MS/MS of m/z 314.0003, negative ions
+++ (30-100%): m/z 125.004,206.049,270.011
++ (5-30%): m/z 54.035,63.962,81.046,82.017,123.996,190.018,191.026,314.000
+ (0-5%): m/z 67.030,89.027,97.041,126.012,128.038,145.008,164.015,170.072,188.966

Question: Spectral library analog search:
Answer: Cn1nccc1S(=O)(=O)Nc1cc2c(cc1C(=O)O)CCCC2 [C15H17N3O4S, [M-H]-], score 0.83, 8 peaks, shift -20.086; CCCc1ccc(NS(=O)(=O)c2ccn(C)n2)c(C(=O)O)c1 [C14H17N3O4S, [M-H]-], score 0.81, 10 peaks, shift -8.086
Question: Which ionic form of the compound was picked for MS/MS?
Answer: [M-H]-
Question: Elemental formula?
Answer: C11H10ClN3O4S
Question: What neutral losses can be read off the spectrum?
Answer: CO2 (carbon dioxide) to 270.011
Question: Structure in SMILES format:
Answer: n1ccc(S(=O)(=O)Nc2ccc(Cl)cc2C(=O)O)n1C
Question: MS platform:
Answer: Orbitrap ID-X, MSn scans merged into one pseudo-MS2
Question: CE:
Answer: NCE 20/30/40/60 merged
